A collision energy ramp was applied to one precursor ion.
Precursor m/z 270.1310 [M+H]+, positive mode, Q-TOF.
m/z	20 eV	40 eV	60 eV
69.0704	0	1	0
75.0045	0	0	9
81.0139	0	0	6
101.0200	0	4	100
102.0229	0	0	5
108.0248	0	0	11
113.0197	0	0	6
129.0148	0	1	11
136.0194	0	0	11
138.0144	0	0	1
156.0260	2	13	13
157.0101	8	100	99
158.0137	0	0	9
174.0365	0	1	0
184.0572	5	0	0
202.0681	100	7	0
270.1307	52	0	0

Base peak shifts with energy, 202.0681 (C9H10F2NO2+) first, then 101.0200 (C5H3F2+) at the top of the ramp.
Question: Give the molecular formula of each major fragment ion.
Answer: 202.0681 C9H10F2NO2+, 157.0101 C7H3F2O2+, 156.0260 C7H4F2NO+, 129.0148 C6H3F2O+, 101.0200 C5H3F2+
Question: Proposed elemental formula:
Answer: C14H17F2NO2
Question: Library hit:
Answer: N-cyclopentyl-N-ethyl-2,4-difluoro-6-hydroxybenzamide
Question: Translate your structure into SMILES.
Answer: CCN(C(=O)c1c(O)cc(F)cc1F)C1CCCC1
